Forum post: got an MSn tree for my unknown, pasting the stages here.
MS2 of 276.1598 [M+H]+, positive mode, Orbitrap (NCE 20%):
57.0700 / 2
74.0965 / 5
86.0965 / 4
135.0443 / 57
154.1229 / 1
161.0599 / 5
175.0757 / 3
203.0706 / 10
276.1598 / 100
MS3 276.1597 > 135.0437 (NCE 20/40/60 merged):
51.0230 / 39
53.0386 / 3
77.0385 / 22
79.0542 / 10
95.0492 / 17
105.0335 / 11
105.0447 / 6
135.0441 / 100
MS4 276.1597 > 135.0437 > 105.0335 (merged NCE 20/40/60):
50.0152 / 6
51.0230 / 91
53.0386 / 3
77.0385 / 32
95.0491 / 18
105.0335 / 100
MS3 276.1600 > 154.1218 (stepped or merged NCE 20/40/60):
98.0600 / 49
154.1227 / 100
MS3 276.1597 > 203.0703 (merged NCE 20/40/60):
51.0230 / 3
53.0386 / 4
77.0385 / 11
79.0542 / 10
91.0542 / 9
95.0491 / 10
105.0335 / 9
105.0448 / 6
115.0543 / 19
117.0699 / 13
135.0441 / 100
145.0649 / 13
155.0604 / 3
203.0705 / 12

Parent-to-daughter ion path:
C16H22NO3+ -(C8H15NO)-> C8H7O2+ -(CH2O)-> C7H5O+
C16H22NO3+ -(C7H6O2)-> C9H16NO+
C16H22NO3+ -(C4H11N)-> C12H11O3+
Formula	C16H21NO3
Smiles	CC(C)CNC(=O)CCC=Cc1ccc2c(c1)OCO2
Name	(4E)-N-Isobutyl-5-(1,3-benzodioxol-5-yl)-4-pentenamide
